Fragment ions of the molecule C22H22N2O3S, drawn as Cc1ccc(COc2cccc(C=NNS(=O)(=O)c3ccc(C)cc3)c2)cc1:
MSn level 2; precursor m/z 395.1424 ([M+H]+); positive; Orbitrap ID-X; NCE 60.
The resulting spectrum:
Peak m/z | I | label
--- | --- | ---
105.0695 | 999 | C8H9+
139.0209 | 80 | C7H7OS+
79.0538 | 66 | C6H7+
135.0549 | 52 | C7H7N2O+
103.0538 | 39 | C8H7+
107.0600 | 38 | C6H7N2+
95.0488 | 33 | C6H7O+
91.0538 | 32 | C7H7+
93.0695 | 27 | C7H9+
80.0491 | 21 | 
